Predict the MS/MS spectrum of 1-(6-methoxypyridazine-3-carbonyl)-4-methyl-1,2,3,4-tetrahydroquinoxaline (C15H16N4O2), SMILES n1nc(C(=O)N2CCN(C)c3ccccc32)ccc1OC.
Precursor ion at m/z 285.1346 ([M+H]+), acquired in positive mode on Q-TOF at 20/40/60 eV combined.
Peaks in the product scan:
92.050 : 0.062 <C6H6N+>
109.040 : 0.074 <C5H5N2O+>
133.077 : 0.398 <C8H9N2+>
137.035 : 0.087 <C6H5N2O2+>
147.092 : 0.347 <C9H11N2+>
148.100 : 1.000 <C9H12N2+>
175.087 : 0.081 <C10H11N2O+>
285.135 : 0.567 <C15H17N4O2+>
